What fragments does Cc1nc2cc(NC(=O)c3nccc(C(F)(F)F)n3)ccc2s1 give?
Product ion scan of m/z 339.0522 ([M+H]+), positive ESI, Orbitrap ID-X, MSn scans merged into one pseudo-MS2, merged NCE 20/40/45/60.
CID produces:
51.0229 = 8% / 52.0181 = 4% / 78.0337 = 11%
79.0289 = 4% C4H3N2+ / 80.0368 = 4% C4H4N2+ / 99.0351 = 17%
106.0286 = 41% / 122.0058 = 11% / 149.0319 = 37% C5H4F3N2+
150.0007 = 45% / 191.0272 = 100% C9H7N2OS+ / 339.0519 = 58% C14H10F3N4OS+
